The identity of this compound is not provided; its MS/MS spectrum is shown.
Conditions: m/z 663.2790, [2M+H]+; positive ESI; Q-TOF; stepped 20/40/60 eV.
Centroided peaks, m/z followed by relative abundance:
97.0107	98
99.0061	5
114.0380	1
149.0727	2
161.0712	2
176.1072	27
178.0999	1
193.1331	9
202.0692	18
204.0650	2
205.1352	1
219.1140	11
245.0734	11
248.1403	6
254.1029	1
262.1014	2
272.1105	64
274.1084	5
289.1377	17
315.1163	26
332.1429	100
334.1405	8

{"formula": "C17H21N3O2S", "smiles": "CCCC(=O)Nc1cccc(CNC(=O)NCc2cccs2)c1"}
